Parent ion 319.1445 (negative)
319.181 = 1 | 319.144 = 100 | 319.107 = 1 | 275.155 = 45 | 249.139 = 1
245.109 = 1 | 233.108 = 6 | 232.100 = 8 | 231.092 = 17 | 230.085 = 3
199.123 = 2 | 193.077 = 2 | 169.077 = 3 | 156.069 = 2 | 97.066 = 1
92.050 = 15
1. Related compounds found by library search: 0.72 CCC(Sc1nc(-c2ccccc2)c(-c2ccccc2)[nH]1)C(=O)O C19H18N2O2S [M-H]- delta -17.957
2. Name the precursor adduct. [M-H]-
3. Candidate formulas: C20H20N2O2 (-2.2 ppm), C12H22ClFN6O (-3.1 ppm), C13H25FN4S2 (+4.1 ppm); 16 CHNOPSFCl formulas within 5 ppm
4. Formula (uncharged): C20H20N2O2
5. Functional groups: benzene ring, pyridine
6. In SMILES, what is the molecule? CCCCc1c(O)cc(-c2ccncc2)n(-c2ccccc2)c1=O
7. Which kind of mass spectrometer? Orbitrap ID-X
8. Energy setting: stepped or merged NCE 20/45/60
